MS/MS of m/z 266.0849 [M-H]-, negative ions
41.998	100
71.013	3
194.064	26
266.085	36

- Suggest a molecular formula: C13H17NO3S
- Unsaturation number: 6
- Any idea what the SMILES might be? O=C(O)CCNC(=O)c1cc2c(s1)CCCCC2
- Instrument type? Orbitrap ID-X
- Energy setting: NCE 30
